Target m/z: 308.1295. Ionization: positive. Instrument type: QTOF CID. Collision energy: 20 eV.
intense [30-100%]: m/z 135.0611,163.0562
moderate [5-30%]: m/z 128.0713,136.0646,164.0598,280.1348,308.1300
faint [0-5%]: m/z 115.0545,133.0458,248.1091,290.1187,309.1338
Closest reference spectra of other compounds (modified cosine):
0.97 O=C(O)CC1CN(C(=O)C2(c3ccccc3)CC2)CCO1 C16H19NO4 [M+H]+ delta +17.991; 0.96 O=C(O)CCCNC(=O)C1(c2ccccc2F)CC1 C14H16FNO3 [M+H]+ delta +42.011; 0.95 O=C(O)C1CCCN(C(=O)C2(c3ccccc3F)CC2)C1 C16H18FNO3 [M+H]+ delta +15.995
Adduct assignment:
[M+H]+
Monoisotopic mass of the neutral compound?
307.1220
Assigned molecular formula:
C16H18FNO4
Assign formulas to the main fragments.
163.0562 C10H8FO+, 135.0611 C9H8F+, 128.0713 C6H10NO2+
Enter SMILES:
O=C(O)CC1CN(C(=O)C2(c3cccc(F)c3)CC2)CCO1
